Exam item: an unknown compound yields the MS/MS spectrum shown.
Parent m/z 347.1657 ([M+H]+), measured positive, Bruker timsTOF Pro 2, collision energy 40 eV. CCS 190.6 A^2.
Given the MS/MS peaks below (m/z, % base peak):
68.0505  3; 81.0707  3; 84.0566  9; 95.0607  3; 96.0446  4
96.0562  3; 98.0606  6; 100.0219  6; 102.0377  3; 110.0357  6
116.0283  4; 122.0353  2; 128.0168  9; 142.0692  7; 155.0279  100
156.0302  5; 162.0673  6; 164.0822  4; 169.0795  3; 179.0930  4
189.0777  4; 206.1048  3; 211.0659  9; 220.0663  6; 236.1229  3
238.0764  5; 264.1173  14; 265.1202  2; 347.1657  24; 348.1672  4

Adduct [M+H]+ -> M = 347.1657 - 1.0073 = 346.1584 Da
Only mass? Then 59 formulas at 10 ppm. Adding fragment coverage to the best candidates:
C13H23FN6O2S -0.9 ppm, 91%
C14H27N4O2PS -2.3 ppm, 94%
C16H22N6OS +2.4 ppm, 97%
C13H20F2N6O3 +5.6 ppm, 85%
The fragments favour C16H22N6OS (+2.4 ppm; RDBE 9).
Peak-by-peak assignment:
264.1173 C13H18N3OS+, loss of C3H5N3
211.0659 C8H11N4OS+, loss of C8H12N2
164.0822 C8H10N3O+, loss of C8H13N3S
162.0673 C8H8N3O+, loss of C8H15N3S
110.0357 C4H4N3O+, loss of C12H19N3S
98.0606 C5H8NO+, loss of C11H15N5S
84.0566 C3H6N3+, loss of C13H17N3OS
Product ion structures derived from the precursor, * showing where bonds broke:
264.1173 *C(=O)C1CCN(c2nc(C3CCCCC3)ns2)C1
164.0822 *CCC(C*)C(=O)Nc1cn[nH]c1
162.0673 *CCC(C*)C(=O)Nc1cn[nH]c1
110.0357 *C(=O)Nc1cn[nH]c1
Matched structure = 1-(3-cyclohexyl-1,2,4-thiadiazol-5-yl)-N-(1H-pyrazol-4-yl)pyrrolidine-3-carboxamide, C16H22N6OS, O=C(Nc1cn[nH]c1)C1CCN(c2nc(C3CCCCC3)ns2)C1
